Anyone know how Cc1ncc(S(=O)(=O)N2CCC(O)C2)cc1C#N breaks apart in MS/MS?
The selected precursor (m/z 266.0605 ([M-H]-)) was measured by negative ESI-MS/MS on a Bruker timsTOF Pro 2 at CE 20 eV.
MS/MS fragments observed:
LARGE (> 30 %) | 180.0004 [C7H4N2O2S-], 266.0612 [C11H12N3O3S-]
MEDIUM (5–30 %) | 116.0383 [C7H4N2-], 119.0617 [C7H7N2-], 181.0079 [C7H5N2O2S-], 238.0297 [C9H8N3O3S-]
SMALL (≤ 5 %) | 117.0456 [C7H5N2-], 132.0328
